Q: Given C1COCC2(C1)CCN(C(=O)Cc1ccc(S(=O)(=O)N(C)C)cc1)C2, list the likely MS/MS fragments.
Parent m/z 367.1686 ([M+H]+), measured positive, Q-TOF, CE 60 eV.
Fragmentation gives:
77.039 3 C6H5+; 79.055 5 C6H7+; 82.066 4 C5H8N+; 89.039 3 C7H5+; 90.047 4 C7H6+; 91.055 20 C7H7+; 95.086 4 C7H11+; 96.081 11 C6H10N+; 108.012 2 C2H6NO2S+; 117.058 2 C8H7N+; 118.065 7 C8H8N+; 119.073 3 C8H9N+; 124.113 7 C8H14N+; 133.089 2 C9H11N+; 134.097 100 C9H12N+; 138.092 3 C8H12NO+; 142.123 9 C8H16NO+; 146.060 4 C9H8NO+; 170.097 3 C12H12N+; 258.149 12 C16H20NO2+
Collision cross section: 196.7
